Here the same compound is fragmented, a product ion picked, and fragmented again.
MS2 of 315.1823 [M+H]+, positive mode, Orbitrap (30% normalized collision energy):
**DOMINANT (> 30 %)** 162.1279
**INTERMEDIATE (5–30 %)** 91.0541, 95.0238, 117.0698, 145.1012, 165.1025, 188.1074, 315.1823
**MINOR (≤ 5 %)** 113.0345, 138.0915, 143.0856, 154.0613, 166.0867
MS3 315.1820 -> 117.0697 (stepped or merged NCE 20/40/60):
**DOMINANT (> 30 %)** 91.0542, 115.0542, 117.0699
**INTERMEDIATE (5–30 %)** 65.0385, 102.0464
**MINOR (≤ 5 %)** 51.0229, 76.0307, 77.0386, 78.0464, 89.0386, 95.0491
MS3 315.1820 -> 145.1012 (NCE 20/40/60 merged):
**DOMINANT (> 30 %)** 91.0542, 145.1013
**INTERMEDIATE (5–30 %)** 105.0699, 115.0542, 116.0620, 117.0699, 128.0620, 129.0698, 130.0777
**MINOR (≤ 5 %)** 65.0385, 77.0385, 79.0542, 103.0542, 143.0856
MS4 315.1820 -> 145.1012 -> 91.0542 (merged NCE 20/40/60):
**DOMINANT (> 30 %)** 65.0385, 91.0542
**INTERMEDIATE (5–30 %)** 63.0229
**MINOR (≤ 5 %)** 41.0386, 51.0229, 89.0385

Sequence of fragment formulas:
C17H23N4O2+ -(C8H14N4O2)-> C9H9+
C17H23N4O2+ -(C6H10N4O2)-> C11H13+ -(C4H6)-> C7H7+
formula: C17H22N4O2
smiles: C1CN(C(=O)Nc2cn(C)nc2OC)CC1Cc1ccccc1
